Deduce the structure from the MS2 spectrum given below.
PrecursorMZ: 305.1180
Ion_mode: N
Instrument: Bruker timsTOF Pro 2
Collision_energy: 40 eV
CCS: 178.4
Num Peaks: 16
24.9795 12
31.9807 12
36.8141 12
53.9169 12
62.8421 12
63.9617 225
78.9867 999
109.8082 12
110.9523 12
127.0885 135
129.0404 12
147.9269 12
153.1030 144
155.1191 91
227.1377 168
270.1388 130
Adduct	[M-H]-
Formula	C12H22N2O5S
Groups	carboxylic acid; amide; sulfonamide; piperidine
Smiles	CCN(CCC(=O)O)C(=O)C1CCCCN1S(C)(=O)=O
